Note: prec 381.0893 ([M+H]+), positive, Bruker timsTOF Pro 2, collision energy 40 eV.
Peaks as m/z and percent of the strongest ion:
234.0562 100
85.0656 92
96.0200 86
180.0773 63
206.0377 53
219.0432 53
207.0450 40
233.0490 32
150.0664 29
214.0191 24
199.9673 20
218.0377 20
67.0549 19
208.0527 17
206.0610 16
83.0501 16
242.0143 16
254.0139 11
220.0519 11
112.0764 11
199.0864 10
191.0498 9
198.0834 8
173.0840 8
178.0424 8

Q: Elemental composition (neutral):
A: C17H18Cl2N4O2
Q: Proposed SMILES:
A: O=C(c1cn(C2CCOCC2)nn1)N1CCCc2c(Cl)cc(Cl)cc21
Q: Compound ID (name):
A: 5,7-dichloro-1-[1-(oxan-4-yl)-1H-1,2,3-triazole-4-carbonyl]-1,2,3,4-tetrahydroquinoline
